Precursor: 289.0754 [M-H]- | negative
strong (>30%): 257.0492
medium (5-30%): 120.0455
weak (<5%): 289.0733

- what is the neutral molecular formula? C15H15ClN2O2
- PRECURSOR_FORMULA: C15H14ClN2O2-
- Major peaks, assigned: 257.0492 C14H10ClN2O-, 120.0455 C7H6NO-
- Substructures: amide, methoxy, benzene ring, pyridine, aryl chloride
- Structure, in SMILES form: COCC(NC(=O)c1cccnc1)c1ccc(Cl)cc1
- Which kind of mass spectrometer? Bruker timsTOF Pro 2
- CE: 20 eV
- CCS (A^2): 169.6
